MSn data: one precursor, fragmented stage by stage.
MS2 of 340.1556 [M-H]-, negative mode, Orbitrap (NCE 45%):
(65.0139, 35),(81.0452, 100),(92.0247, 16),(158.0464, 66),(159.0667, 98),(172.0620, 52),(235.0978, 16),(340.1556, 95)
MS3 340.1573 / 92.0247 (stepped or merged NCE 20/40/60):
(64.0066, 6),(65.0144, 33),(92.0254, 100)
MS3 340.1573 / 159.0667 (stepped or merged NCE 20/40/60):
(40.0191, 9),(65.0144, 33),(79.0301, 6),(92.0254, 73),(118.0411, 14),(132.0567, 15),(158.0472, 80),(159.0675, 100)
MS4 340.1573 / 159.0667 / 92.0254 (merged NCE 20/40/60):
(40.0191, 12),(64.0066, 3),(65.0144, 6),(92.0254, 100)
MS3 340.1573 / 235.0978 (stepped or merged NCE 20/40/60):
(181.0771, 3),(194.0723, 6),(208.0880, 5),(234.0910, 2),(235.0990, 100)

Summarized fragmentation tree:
C21H18N5-, minus C17H16N2 gives C4H2N3-
C21H18N5-, minus C13H11N gives C8H7N4-, minus C4H5N gives C4H2N3-
C21H18N5-, minus C7H7N gives C14H11N4-
FORMULA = C21H19N5
SMILES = Cc1nccn1-c1cc(NC(c2ccccc2)c2ccccc2)ncn1
